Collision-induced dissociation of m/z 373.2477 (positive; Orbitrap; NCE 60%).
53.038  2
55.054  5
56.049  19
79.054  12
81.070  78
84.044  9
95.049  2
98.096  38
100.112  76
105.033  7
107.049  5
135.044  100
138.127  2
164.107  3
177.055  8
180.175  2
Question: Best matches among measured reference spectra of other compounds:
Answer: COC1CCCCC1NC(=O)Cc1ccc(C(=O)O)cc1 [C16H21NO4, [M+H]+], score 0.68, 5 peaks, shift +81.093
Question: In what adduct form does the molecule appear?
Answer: [M+H]+
Question: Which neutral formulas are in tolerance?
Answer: C20H34F2N2S (-1.8 ppm), C22H32N2O3 (-2.3 ppm), C22H35ClF2 (+2.4 ppm), C17H35F3N2OS (-4.8 ppm); 16 CHNOPSFCl formulas within 5 ppm
Question: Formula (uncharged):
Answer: C22H32N2O3
Question: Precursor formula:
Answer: C22H33N2O3+
Question: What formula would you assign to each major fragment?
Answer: 177.055 C10H9O3+; 135.044 C8H7O2+; 100.112 C6H14N+; 98.096 C6H12N+; 84.044 C4H6NO+; 81.070 C6H9+; 79.054 C6H7+; 56.049 C3H6N+
Question: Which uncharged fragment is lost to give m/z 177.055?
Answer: C12H24N2
Question: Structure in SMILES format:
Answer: CC1CCN(C2CCC(NC(=O)CC3COc4ccccc4O3)CC2)CC1
